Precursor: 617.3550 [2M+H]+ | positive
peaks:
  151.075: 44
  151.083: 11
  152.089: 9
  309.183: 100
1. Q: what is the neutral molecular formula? C16H24N2O4
2. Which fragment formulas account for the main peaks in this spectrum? 309.183 C16H25N2O4+; 151.075 C9H11O2+
3. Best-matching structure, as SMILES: COC(=O)N1CCC(NCc2ccc(OC)c(OC)c2)CC1
4. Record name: methyl 4-{[(3,4-dimethoxyphenyl)methyl]amino}piperidine-1-carboxylate
5. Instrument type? Bruker timsTOF Pro 2
6. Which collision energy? 20 eV
7. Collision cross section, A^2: 238.6
